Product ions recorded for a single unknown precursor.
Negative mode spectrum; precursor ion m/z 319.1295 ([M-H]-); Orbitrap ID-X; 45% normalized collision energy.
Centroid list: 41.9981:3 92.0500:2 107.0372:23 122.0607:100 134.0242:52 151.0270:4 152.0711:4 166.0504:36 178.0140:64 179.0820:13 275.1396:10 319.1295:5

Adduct [M-H]- -> M = 319.1295 + 1.0073 = 320.1368 Da
For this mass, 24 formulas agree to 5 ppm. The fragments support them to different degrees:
C14H22F2N2O2S -0.7 ppm, 97%
C11H21ClN6O3 +1.3 ppm, 80%
C16H20N2O5 -1.4 ppm, 100%
C10H21N6O4P +1.8 ppm, 76%
C9H20N8O3S -3.5 ppm, 80%
Fragment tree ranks C16H20N2O5 first (-1.4 ppm, RDBE 8).
Reading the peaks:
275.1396 C15H19N2O3-, loss of carbon dioxide (CO2)
179.0820 C9H11N2O2-, loss of C7H8O3
178.0140 C8H4NO4-, loss of C8H15NO
166.0504 C8H8NO3-, loss of C8H11NO2
152.0711 C8H10NO2-, loss of C8H9NO3
151.0270 C7H5NO3-, loss of C9H14NO2
134.0242 C7H4NO2-, loss of C9H15NO3
122.0607 C7H8NO-, loss of C9H11NO4
107.0372 C6H5NO-, loss of C10H14NO4
Annotated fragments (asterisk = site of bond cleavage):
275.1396 *c1ccc(NC(=O)CN2CCCCCC2=O)cc1OC
178.0140 *Oc1cc(NC(*)=O)ccc1C(=O)O
166.0504 *Nc1ccc(C(=O)O)c(OC)c1
152.0711 *C(=O)CN1CCCCCC1=O
ID: COc1cc(NC(=O)CN2CCCCCC2=O)ccc1C(=O)O  FORMULA: C16H20N2O5
